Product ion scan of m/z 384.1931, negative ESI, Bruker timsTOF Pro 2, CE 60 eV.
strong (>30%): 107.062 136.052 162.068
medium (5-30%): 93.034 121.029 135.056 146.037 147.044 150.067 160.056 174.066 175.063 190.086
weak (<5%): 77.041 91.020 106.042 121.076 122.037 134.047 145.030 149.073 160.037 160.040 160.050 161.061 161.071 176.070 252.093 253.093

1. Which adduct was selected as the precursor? [M-H]-
2. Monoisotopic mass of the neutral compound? 385.2002
3. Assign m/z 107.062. C6H7N2-
4. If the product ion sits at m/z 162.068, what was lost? C13H18O3
5. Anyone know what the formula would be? C21H27N3O4
6. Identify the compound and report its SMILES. COc1cc(CC2CN(C(=O)c3n[nH]c4c3CC(C)OC4C)C2)cc(OC)c1
